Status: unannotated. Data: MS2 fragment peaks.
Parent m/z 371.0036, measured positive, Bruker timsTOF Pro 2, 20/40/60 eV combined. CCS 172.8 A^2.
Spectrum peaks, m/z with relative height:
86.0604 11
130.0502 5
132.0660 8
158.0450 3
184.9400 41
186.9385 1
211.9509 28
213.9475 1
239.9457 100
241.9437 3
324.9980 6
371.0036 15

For [M+H]+ the neutral molecule weighs 371.0036 - 1.0073 = 369.9963.
The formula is C14H12BrFN2O4 (-0.3 ppm, RDBE 9).
Consistent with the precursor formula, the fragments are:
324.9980 C13H11BrFN2O2+, loss of formic acid (or H2O + CO) (CH2O2)
239.9457 C9H4BrFNO+, loss of C5H9NO3
211.9509 C8H4BrFN+, loss of C6H9NO4
132.0660 C5H10NO3+, loss of C9H3BrFNO
130.0502 C5H8NO3+, loss of C9H5BrFNO
86.0604 C4H8NO+, loss of C10H5BrFNO3
Fragment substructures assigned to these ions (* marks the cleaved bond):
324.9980 *C1CN(C(=O)c2cc3c(F)cc(Br)cc3[nH]2)CCO1
239.9457 *C(=O)c1cc2c(F)cc(Br)cc2[nH]1
211.9509 *c1cc2c(F)cc(Br)cc2[nH]1
132.0660 *N1CCOC(C(=O)O)C1
Identified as O=C(O)C1CN(C(=O)c2cc3c(F)cc(Br)cc3[nH]2)CCO1 (molecular formula C14H12BrFN2O4).
